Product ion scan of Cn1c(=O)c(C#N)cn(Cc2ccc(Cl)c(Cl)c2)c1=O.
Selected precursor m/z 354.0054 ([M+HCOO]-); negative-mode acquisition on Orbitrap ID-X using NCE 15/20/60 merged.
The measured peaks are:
Tall at m/z 310.0153 [C13H10Cl2N3O2-] / 109.0402 [C5H5N2O-] / 44.9977.
Medium at m/z 307.9998 [C13H8Cl2N3O2-] / 252.9936 [C11H7Cl2N2O-] / 250.9778 [C11H5Cl2N2O-] / 52.0187.
